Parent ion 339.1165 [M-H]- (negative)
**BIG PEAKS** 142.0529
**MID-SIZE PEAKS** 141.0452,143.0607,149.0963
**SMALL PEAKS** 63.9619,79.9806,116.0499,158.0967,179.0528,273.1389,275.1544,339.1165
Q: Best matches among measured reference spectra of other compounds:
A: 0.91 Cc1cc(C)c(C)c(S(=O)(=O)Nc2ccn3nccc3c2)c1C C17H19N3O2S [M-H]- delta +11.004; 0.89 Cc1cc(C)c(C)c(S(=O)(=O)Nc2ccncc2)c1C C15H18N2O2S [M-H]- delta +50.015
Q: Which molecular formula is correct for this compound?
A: C19H20N2O2S
Q: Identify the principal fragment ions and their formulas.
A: 179.0528 C10H11OS-, 143.0607 C9H7N2-, 142.0529 C9H6N2-, 141.0452 C9H5N2-, 79.9806 H2NO2S-
Q: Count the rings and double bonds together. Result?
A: 11
Q: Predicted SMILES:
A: Cc1cc(C)c(C)c(S(=O)(=O)Nc2cnc3ccccc3c2)c1C
Q: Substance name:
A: 2,3,5,6-tetramethyl-N-(quinolin-3-yl)benzene-1-sulfonamide
Q: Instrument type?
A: Orbitrap ID-X
Q: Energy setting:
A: NCE 60
